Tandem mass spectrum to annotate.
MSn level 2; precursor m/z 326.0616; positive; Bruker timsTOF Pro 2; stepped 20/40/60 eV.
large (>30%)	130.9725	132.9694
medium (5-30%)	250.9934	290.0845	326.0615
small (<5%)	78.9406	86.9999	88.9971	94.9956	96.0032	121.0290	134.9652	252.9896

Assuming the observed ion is [M+H]+, M is 326.0616 - 1.0073 = 325.0543 Da.
Elemental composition C15H16ClNO3S (+1.2 ppm, RDBE 8), picked from 83 formulas within 10 ppm.
Assigned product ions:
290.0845 C15H16NO3S+, loss of hydrogen chloride (ClH)
250.9934 C12H8ClO2S+, loss of C3H9NO
130.9725 C5H4ClS+, loss of C10H13NO3
Substructure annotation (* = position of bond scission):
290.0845 *c1ccc(COc2ccc(C(=O)N(C)CCO)cc2)s1
250.9934 *C(=O)c1ccc(OCc2ccc(Cl)s2)cc1
130.9725 *Cc1ccc(Cl)s1
Everything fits CN(CCO)C(=O)c1ccc(OCc2ccc(Cl)s2)cc1, a C15H16ClNO3S molecule.
